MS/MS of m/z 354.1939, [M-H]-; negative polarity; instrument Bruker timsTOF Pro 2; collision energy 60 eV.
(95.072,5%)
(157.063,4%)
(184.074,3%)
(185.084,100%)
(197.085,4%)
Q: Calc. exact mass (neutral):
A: 355.2008
Q: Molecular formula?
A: C19H25N5O2
Q: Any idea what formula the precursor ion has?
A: C19H24N5O2-
Q: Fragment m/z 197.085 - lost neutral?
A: C8H15NO2
Q: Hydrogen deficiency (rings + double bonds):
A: 10
Q: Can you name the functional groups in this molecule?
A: amide, pyridine, morpholine, pyrimidine
Q: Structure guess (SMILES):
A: Cc1cc(NCCC(=O)N2CC(C)OC(C)C2)nc(-c2ccncc2)n1
